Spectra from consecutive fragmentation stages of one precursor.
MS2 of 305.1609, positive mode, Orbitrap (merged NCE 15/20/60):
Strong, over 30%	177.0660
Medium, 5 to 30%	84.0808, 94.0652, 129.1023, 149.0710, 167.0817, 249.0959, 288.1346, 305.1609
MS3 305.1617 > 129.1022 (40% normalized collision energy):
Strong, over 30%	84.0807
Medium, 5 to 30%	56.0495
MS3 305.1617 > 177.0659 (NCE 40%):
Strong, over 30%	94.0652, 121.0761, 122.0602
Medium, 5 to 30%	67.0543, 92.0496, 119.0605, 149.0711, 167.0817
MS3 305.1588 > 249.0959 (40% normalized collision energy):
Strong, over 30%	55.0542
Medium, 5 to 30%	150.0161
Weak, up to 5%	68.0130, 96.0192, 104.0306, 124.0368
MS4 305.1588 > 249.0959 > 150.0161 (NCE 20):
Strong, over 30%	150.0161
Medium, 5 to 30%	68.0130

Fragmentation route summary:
C15H21N4O3+ -(C9H8N2O2)-> C6H13N2O+
C15H21N4O3+ -(C6H12N2O)-> C9H9N2O2+
1. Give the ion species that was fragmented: [M+H]+
2. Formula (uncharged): C15H20N4O3
3. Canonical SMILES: NC(=O)C1CCCCN1C(=O)Cn1cnc2c(c1=O)CCC2
